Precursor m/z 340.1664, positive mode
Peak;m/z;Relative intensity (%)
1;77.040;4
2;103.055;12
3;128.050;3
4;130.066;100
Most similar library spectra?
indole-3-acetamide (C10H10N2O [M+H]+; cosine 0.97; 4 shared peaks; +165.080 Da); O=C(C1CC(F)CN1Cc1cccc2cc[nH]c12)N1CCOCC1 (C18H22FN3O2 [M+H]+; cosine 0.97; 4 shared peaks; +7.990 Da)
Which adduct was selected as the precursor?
[M+H]+
Candidate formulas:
C19H21N3O3 (+2.5 ppm), C15H25F3NO2P (+4.8 ppm), C14H22ClN7O (+5.0 ppm), C14H21F4N3O2 (+6.3 ppm), C15H27ClFNO4 (-6.3 ppm); 44 CHNOPSFCl formulas within 10 ppm
Composition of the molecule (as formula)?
C19H21N3O3
What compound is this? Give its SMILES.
O=C(CN1C(=O)C2CCCCC2C1=O)NCc1cc2ccccc2[nH]1
MS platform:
Bruker timsTOF Pro 2
CE:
60 eV
CCS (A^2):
179.5
